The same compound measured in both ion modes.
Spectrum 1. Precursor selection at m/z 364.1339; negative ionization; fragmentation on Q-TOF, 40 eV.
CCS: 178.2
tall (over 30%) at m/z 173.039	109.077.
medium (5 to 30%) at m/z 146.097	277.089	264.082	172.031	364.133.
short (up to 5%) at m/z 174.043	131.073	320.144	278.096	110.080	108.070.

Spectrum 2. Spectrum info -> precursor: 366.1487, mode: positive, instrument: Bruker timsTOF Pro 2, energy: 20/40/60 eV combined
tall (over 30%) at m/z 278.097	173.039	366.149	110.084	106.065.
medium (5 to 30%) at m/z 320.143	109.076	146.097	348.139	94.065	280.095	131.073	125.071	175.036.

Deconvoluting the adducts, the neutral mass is 365.1412 from 364.1339 as [M-H]-, 365.1414 from 366.1487 as [M+H]+.
Question: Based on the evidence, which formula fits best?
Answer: C17H23N3O4S
Question: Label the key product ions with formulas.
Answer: from the [M+H]+ precursor, 320.143 C16H22N3O2S+, 278.097 C13H16N3O2S+, 110.084 C6H10N2+, 109.076 C6H9N2+, 106.065 C7H8N+
Question: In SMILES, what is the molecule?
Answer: CCC(Cc1ccc(NS(=O)(=O)c2c(C)nn(C)c2C)cc1)C(=O)O
